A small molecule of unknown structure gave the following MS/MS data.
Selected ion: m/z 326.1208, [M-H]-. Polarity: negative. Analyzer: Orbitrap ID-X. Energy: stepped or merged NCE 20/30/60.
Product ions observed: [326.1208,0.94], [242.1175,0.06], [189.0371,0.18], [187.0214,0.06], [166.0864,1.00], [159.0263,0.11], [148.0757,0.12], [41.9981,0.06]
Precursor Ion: C19H20NO2S-
Fragments: 242.1175 C15H16NO2-; 189.0371 C11H9OS-; 187.0214 C11H7OS-; 166.0864 C9H12NO2-; 159.0263 C10H7S-; 148.0757 C9H10NO-; 41.9981 CNO-
Diagnostic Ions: 41.9981 = cyanate
Formula: C19H21NO2S
Groups: amide; alcohol; benzene ring; thiophene
Smiles: O=C(NCC(O)c1ccc(-c2cccs2)cc1)C1CC=CCC1
